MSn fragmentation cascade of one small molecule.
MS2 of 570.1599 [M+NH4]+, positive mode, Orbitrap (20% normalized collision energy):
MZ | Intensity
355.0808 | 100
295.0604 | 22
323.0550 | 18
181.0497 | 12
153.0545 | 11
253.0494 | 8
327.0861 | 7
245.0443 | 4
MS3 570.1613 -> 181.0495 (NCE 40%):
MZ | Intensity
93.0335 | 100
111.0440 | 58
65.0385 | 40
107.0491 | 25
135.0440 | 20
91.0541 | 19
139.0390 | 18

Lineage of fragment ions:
C28H28NO12+ -(C19H19NO8)-> C9H9O4+
- Neutral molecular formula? C28H24O12
- Which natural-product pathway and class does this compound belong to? Shikimates and Phenylpropanoids > Lignans > Neolignans
- What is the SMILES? COC(=O)C1c2c(C=CC(=O)OC(Cc3ccc(O)c(O)c3)C(=O)O)ccc(O)c2OC1c1ccc(O)c(O)c1
- Name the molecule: Monomethyl lithospermate
